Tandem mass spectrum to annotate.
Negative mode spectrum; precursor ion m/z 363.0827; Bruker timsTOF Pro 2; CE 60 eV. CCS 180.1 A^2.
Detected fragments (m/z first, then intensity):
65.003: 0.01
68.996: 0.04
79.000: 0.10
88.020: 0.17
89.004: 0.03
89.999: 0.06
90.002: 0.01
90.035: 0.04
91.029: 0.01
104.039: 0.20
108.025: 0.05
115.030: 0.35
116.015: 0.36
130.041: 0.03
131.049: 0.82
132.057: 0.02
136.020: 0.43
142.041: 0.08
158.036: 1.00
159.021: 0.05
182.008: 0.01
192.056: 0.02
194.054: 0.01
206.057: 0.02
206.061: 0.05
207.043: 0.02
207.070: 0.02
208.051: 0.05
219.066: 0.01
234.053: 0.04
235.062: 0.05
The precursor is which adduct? [M-H]-
What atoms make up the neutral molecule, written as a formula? C15H11F3N6O2
Best-matching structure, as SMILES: O=C(Nc1cccc(-n2cnnn2)c1)c1cccnc1OCC(F)(F)F
